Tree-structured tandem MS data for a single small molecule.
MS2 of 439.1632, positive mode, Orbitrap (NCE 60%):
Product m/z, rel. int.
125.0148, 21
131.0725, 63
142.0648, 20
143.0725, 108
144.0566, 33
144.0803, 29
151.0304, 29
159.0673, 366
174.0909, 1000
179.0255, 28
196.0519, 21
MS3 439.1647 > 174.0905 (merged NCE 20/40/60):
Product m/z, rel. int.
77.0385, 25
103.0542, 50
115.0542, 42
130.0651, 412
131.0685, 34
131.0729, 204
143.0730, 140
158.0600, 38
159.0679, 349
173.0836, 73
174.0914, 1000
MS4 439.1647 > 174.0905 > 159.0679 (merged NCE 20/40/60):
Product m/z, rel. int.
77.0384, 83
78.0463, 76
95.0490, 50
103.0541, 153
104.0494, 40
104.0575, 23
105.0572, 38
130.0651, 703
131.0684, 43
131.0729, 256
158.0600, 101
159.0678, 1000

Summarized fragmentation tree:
C22H24ClN6O2+ -(C11H12ClN5O)-> C11H12NO+ -(CH3)-> C10H9NO+
Question: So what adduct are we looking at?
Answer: [M+H]+
Question: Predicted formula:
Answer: C22H23ClN6O2
Question: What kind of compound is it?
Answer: Indoles
Question: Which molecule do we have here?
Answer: 3-(4-chlorophenyl)-N-[2-(5-methoxy-1H-indol-3-yl)ethyl]-4-(1H-tetrazol-1-yl)butanamide
Question: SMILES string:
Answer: COc1ccc2[nH]cc(CCNC(=O)CC(Cn3cnnn3)c3ccc(Cl)cc3)c2c1
